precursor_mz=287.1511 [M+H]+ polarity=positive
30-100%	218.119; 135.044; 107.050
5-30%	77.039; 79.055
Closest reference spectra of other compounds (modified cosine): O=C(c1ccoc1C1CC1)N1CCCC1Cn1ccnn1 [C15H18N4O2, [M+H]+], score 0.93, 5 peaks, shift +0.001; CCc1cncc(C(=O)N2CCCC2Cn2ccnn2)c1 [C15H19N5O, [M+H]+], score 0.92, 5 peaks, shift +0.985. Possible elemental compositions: C12H19FN4O3 (-1.0 ppm), C15H18N4O2 (+3.0 ppm), C11H23FO7 (+3.6 ppm), C12H24F2O3S (+8.4 ppm); 23 CHNOPSFCl formulas within 10 ppm. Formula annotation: C15H18N4O2. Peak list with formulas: 218.119 C13H16NO2+; 135.044 C8H7O2+; 107.050 C7H7O+. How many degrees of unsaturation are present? 9. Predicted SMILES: O=C(c1ccoc1C1CC1)N1CCCC1Cn1cncn1. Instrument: Bruker timsTOF Pro 2. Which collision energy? 20/40/60 eV combined.
